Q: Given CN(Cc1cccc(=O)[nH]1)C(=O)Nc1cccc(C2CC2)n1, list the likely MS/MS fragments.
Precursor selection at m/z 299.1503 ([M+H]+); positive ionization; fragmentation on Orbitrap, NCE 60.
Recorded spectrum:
strong (>30%): 91.054 117.057 [C8H7N+] 118.065 [C8H8N+] 126.055 161.071 [C9H9N2O+]
medium (5-30%): 80.049 [C5H6N+] 108.044 [C6H6NO+] 116.049 [C8H6N+] 136.075 139.086 [C7H11N2O+] 151.050 [C7H7N2O2+]
weak (<5%): 81.033
